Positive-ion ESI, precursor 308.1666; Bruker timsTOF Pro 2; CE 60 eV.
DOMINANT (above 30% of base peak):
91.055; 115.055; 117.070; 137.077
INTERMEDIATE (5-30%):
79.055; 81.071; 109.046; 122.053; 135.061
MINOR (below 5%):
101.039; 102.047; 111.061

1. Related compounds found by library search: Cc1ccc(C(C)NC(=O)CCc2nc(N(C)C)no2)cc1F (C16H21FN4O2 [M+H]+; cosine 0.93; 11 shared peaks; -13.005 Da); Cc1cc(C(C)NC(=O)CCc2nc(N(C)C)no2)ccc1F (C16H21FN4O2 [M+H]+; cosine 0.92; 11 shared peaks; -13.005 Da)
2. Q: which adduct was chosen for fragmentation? [M+H]+
3. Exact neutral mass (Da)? 307.1584
4. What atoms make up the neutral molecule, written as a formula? C17H22FNO3
5. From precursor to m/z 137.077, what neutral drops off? C8H13NO3
6. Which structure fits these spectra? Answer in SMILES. Cc1cc(F)ccc1CCNC(=O)C1CCCC(C(=O)O)C1
